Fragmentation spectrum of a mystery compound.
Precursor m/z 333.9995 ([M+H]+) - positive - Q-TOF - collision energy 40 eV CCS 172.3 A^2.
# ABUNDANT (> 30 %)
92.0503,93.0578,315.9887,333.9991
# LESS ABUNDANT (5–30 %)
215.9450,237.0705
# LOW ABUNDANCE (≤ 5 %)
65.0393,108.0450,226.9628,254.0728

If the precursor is [M+H]+, then M = 333.9995 - 1.0073 = 332.9922 Da.
The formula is C14H9BrFN3O (+2.8 ppm, RDBE 11).
The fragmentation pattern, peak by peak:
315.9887 C14H8BrFN3+, loss of water (H2O)
237.0705 C14H8FN3+, loss of BrH2O
93.0578 C6H7N+, loss of C8H3BrFN2O
Product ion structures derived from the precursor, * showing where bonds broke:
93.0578 *Cc1cccnc1
Output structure O=c1c2cc(Br)cc(F)c2ncn1Cc1cccnc1, formula C14H9BrFN3O.
